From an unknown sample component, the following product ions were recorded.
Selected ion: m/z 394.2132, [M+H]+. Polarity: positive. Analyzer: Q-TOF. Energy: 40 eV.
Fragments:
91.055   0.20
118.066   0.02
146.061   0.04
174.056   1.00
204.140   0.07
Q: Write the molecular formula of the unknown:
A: C23H27N3O3
Q: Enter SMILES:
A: O=C1CCc2cc(C(=O)NCC3CN(Cc4ccccc4)CCCO3)ccc2N1
Q: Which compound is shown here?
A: N-[(4-benzyl-1,4-oxazepan-2-yl)methyl]-2-oxo-1,2,3,4-tetrahydroquinoline-6-carboxamide
